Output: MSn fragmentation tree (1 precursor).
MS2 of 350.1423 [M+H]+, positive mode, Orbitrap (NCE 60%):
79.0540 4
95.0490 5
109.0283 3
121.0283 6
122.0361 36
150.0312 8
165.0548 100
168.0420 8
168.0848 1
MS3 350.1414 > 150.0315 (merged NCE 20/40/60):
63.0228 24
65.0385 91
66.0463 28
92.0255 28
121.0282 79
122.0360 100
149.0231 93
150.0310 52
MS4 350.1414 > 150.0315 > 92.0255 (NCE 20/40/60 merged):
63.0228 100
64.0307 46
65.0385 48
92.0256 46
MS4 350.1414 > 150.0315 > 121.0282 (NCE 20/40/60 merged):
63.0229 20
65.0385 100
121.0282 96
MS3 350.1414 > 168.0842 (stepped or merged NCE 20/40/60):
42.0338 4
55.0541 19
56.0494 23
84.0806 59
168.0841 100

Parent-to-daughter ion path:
C18H24NO4S+ -(C10H18NOS)-> C8H6O3+ -(C2H2O2)-> C6H4O+
C18H24NO4S+ -(C10H18NOS)-> C8H6O3+ -(CHO)-> C7H5O2+
C18H24NO4S+ -(C9H10O4)-> C9H14NS+
- What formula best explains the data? C18H23NO4S
- Which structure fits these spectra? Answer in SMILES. COc1cccc(C(=O)NCCC(CCO)c2cccs2)c1OC
